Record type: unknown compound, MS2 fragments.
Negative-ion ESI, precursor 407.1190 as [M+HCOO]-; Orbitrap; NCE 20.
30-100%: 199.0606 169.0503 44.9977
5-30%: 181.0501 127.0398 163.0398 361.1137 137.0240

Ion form [M+HCOO]-; neutral M computed as 407.1190 - 44.9982 = 362.1208.
We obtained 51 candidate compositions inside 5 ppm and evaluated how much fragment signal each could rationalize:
C15H22O10 -1.4 ppm, 100%
C14H17F3N4O4 +1.7 ppm, 100%
C10H19N8O5P -2.2 ppm, 100%
Equal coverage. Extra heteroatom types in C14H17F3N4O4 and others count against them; C15H22O10 stands (-1.4 ppm, RDBE 5).
What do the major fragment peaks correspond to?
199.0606 C9H11O5-, loss of C7H12O7
181.0501 C9H9O4-, loss of C7H14O8
169.0503 C8H9O4-, loss of C8H14O8
127.0398 C6H7O3-, loss of C10H16O9
44.9977 CHO2-, loss of C15H22O10
Candidate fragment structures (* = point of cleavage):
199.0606 *OC1OC=CC2C(O)C3OC3(CO)C12
181.0501 *C1OC=CC2C(O)C3OC3(CO)C12
127.0398 *C1C(O)C2OC2(CO)C1*
Biosynthetic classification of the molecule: Terpenoids; Monoterpenoids; Iridoids monoterpenoids
Natural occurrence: Rehmannia glutinosa, Argylia radiata, Veronica austriaca, Veronica turrilliana and others
Annotated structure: Catalpol (C15H22O10), OCC1OC(OC2OC=CC3C(O)C4OC4(CO)C23)C(O)C(O)C1O
